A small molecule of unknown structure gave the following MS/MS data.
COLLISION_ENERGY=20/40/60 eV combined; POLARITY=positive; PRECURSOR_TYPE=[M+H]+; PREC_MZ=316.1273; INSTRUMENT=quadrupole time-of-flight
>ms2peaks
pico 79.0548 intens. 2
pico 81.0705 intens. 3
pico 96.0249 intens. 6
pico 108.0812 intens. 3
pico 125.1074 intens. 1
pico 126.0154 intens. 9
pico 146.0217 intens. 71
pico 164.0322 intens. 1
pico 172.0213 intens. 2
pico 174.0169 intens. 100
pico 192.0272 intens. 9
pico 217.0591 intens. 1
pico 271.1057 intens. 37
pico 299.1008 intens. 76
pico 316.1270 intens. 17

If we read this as [M+H]+, the neutral should be 316.1273 - 1.0073 = 315.1200 Da.
Mass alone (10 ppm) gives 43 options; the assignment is C14H16F3N3O2, error +1.8 ppm, RDBE 7.
The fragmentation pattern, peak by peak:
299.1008 C14H14F3N2O2+, loss of ammonia (H3N)
271.1057 C13H14F3N2O+, loss of formamide (or NH3 + CO) (CH3NO)
174.0169 C7H3F3NO+, loss of C7H14N2O
146.0217 C6H3F3N+, loss of C8H14N2O2
126.0154 C6H2F2N+, loss of C8H15FN2O2
Product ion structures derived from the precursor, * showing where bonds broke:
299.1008 *C(=O)C1CCC(C)N(C(=O)c2ccc(C(F)(F)F)nc2)C1
271.1057 *C1CCC(C)N(C(=O)c2ccc(C(F)(F)F)nc2)C1
174.0169 *C(=O)c1ccc(C(F)(F)F)nc1
146.0217 *c1ccc(C(F)(F)F)nc1
Spectrum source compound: CC1CCC(C(N)=O)CN1C(=O)c1ccc(C(F)(F)F)nc1, C14H16F3N3O2.
